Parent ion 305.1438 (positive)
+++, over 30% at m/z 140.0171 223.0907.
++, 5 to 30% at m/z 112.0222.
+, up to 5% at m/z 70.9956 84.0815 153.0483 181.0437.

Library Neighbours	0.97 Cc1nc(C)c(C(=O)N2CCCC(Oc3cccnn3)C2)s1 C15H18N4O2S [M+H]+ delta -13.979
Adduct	[M+H]+
Neutral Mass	304.1358
Candidate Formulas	C10H15F3N8 (-2.1 ppm), C15H20N4OS (+2.4 ppm), C20H17FN2 (-3.5 ppm), C8H17FN10S (+7.5 ppm); 32 CHNOPSFCl formulas within 10 ppm
Formula	C15H20N4OS
Precursor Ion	C15H21N4OS+
Smiles	n1(CC2CCCN2C(=O)c2sc(C)nc2C)cc(C)cn1
Name	2,4-dimethyl-5-{2-[(4-methyl-1H-pyrazol-1-yl)methyl]pyrrolidine-1-carbonyl}-1,3-thiazole
Instrument	Bruker timsTOF Pro 2
Collision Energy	40 eV
Ccs	172.0
